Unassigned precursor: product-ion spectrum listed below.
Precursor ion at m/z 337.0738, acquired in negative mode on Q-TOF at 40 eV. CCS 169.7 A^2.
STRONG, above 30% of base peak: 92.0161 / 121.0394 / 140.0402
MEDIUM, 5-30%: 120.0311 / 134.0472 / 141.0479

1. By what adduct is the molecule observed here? [M-H]-
2. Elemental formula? C14H15ClF4N2O
3. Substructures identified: amide; secondary amine; benzene ring; pyrrolidine; trifluoromethyl; aryl fluoride; aryl chloride
4. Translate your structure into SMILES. O=C(NCCc1ccc(F)cc1Cl)C1CNCC1C(F)(F)F
